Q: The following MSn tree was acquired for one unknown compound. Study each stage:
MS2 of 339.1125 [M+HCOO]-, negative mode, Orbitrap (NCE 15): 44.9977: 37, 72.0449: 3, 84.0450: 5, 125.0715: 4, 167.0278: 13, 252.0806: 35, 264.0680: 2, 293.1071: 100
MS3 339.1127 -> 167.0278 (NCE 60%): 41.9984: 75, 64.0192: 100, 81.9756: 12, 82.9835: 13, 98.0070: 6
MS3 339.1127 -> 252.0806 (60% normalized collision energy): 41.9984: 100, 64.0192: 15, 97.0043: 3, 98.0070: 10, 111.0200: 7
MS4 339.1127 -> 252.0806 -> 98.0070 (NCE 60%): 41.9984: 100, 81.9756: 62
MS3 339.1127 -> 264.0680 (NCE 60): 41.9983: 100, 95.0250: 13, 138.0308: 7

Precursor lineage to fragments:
C14H19N4O4S- -(C7H12N2O3)-> C7H7N2OS-
C14H19N4O4S- -(C3H7O2)-> C11H12N4O2S-
State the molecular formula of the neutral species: C13H18N4O2S. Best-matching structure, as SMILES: CCc1onc(C)c1NC(=O)NC(C)c1ncc(C)s1.
